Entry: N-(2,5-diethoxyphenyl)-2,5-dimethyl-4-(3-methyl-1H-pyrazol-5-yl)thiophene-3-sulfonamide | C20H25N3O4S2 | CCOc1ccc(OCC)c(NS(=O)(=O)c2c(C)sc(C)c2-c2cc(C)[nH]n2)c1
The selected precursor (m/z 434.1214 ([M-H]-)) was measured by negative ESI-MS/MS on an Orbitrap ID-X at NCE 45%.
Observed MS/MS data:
Mz=78.973, height=12, ion=HNO2S-; Mz=79.981, height=21, ion=H2NO2S-; Mz=134.024, height=49
Mz=153.048, height=29; Mz=177.048, height=10, ion=C9H9N2S-; Mz=190.056, height=13
Mz=191.064, height=23, ion=C10H11N2S-; Mz=254.129, height=21; Mz=278.093, height=22
Mz=285.069, height=16; Mz=312.080, height=79; Mz=376.042, height=100, ion=C16H14N3O4S2-
